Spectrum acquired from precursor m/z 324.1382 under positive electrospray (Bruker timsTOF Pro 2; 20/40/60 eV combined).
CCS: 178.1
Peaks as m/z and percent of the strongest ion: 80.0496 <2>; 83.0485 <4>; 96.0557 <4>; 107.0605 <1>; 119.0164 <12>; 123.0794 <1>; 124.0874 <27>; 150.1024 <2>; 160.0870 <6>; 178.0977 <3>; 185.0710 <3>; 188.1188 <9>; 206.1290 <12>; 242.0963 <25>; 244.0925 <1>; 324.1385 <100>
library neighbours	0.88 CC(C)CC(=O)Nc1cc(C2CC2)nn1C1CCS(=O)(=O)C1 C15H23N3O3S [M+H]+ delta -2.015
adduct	[M+H]+
formula	C15H21N3O3S
precursor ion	C15H22N3O3S+
rdbe	7
smiles	O=C(Nc1cc(C2CC2)nn1C1CCS(=O)(=O)C1)C1CCC1
